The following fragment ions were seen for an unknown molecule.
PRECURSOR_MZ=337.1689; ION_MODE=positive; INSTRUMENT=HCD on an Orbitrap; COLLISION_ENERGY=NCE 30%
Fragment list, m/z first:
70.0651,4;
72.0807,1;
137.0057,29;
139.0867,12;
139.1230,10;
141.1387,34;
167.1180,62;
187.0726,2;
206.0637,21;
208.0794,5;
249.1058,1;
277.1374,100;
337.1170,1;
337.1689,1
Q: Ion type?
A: [M+H]+
Q: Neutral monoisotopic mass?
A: 336.1620
Q: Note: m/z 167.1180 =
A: C9H15N2O+
Q: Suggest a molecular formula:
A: C16H24N4O2S
Q: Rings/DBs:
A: 7
Q: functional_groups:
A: amide, tertiary amine, urea, pyrrolidine, thiophene
Q: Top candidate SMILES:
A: NC(=O)NC(CC(=O)N1CCC(N2CCCC2)C1)c1cccs1
